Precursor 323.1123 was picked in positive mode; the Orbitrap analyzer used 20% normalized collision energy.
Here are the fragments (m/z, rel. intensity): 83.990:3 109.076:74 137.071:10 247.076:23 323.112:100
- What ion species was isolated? [M+H]+
- What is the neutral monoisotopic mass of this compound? 322.1053
- Give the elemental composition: C12H14F4N4O2
- Best-matching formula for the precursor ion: C12H15F4N4O2+
- Interpreted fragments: 137.071 C7H9N2O+, 109.076 C6H9N2+
- functional_groups: amide; alcohol; pyrazole
- Assigned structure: Cc1cc(C)n(CC(=O)N2N=C(C(F)F)CC2(O)C(F)F)n1
